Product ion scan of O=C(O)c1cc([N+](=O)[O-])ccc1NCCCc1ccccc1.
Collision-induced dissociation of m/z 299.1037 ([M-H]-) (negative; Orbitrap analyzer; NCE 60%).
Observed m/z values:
30-100%	45.993	137.035
5-30%	91.055	107.037	122.024	136.040
0-5%	92.026	120.045	123.032	150.043	151.051	163.051
